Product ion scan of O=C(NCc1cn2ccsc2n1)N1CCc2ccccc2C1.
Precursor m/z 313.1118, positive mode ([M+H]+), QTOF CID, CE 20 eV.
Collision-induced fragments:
strong (>30%): 137.017 [C6H5N2S+] 180.023 [C7H6N3OS+]
medium (5-30%): 134.097 [C9H12N+] 313.113 [C16H17N4OS+]
weak (<5%): 160.076 [C10H10NO+]
CCS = 176.4
